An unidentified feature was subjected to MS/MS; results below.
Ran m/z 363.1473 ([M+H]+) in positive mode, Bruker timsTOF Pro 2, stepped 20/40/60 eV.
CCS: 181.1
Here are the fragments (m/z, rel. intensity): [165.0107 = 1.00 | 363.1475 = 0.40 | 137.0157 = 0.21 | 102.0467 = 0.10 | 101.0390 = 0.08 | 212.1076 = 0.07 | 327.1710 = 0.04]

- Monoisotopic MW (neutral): 362.1397
- Assign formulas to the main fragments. 165.0107 C9H6ClO+; 137.0157 C8H6Cl+; 102.0467 C8H6+
- The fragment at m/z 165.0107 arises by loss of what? C10H18N2O2
- Composition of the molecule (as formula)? C19H23ClN2O3
- Name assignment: 2-{1-[(2-chloro-1-benzofuran-3-yl)methyl]piperidin-4-yl}-N-cyclopropyl-2-hydroxyacetamide
- Assigned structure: O=C(NC1CC1)C(O)C1CCN(Cc2c(Cl)oc3ccccc23)CC1
